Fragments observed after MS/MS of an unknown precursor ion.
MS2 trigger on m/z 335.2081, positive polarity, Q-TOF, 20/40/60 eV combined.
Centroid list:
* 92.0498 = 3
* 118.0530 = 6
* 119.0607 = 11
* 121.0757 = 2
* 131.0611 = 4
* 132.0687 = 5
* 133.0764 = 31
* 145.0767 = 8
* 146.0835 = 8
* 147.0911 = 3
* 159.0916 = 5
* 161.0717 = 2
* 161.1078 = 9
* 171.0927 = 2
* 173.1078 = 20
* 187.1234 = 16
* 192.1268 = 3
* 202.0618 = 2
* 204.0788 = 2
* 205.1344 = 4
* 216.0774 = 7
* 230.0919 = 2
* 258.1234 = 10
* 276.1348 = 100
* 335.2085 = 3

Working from [M+H]+: M = 335.2081 - 1.0073 = 334.2008 Da.
10 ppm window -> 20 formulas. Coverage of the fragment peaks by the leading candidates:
C17H26N4O3 +1.0 ppm, 88%
C11H27N8O2P +4.1 ppm, 57%
C10H23FN10O2 +5.6 ppm, 66%
C15H23FN8 -6.4 ppm, 49%
C13H22N10O +9.0 ppm, 53%
Best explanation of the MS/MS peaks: C17H26N4O3 (+1.0 ppm, RDBE 7).
Diagnostic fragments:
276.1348 C14H18N3O3+, loss of C3H9N
258.1234 C14H16N3O2+, loss of C3H11NO
187.1234 C12H15N2+, loss of C5H12N2O3
173.1078 C11H13N2+, loss of C6H14N2O3
161.1078 C10H13N2+, loss of C7H14N2O3
133.0764 C8H9N2+, loss of C9H18N2O3
119.0607 C7H7N2+, loss of C10H20N2O3
Likely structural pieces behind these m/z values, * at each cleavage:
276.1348 *C(=O)NC(=O)CNc1ccccc1N1CCC(O)CC1
258.1234 *C(=O)NC(=O)CNc1ccccc1N1CCC(*)CC1
187.1234 *CNc1ccccc1N1CCC(*)CC1
173.1078 *Nc1ccccc1N1CCC(*)CC1
This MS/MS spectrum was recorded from CCCNC(=O)NC(=O)CNc1ccccc1N1CCC(O)CC1, which has the formula C17H26N4O3.
